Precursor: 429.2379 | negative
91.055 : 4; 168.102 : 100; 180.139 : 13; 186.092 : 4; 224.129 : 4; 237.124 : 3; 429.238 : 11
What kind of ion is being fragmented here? [M-H]-. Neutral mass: 430.2468. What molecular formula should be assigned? C24H34N2O5. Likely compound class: Organic acids and derivatives > Carboxylic acids and derivatives > Amino acids, peptides, and analogues. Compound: trandolapril. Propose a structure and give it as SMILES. c1cccc(CCC(NC(C)C(=O)N2C(C(=O)O)CC3CCCCC32)C(=O)OCC)c1. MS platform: Orbitrap ID-X. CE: NCE 30.
